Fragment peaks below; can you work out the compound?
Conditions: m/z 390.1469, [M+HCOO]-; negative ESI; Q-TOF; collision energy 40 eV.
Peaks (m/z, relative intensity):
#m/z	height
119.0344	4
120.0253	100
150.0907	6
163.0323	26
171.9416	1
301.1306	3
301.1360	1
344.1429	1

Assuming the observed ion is [M+HCOO]-, M is 390.1469 - 44.9982 = 345.1487 Da.
Mass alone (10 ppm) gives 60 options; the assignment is C18H20FN3O3, error -0.5 ppm, RDBE 10.
Main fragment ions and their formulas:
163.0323 C8H4FN2O-, loss of C11H17NO4
150.0907 C9H12NO-, loss of C10H9FN2O4
120.0253 C7H3FN-, loss of C12H18N2O5
Substructures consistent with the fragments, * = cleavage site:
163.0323 *N(*)C(=O)c1cccc(F)c1C#N
150.0907 *C1CCOC1C1CCN(*)CC1
120.0253 *c1cccc(F)c1C#N
Our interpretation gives (2R,3S)-2-[1-(2-cyano-3-fluorobenzoyl)piperidin-4-yl]oxolane-3-carboxamide (C18H20FN3O3): N#Cc1c(F)cccc1C(=O)N1CCC(C2OCCC2C(N)=O)CC1
Without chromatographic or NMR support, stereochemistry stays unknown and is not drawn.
